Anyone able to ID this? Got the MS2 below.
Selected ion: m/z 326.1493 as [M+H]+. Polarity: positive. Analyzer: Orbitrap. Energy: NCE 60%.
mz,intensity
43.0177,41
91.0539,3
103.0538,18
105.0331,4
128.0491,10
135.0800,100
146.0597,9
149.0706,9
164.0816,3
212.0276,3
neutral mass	325.1426
formula	C18H19N3O3
smiles	COC(C)(c1ccccc1)c1nc(-c2ccc(C)n(C)c2=O)no1
